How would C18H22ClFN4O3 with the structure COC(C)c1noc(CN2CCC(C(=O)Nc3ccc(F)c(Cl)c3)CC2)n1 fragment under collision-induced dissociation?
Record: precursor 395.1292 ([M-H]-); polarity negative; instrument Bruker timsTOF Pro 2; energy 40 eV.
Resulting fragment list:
267.071   100.0 (C13H13ClFN2O-); 239.076   34.0 (C12H13ClFN2-); 172.075   27.6; 144.002   24.8 (C6H4ClFN-); 231.094   10.1 (C13H12FN2O-)
Ion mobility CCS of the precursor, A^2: 200.0
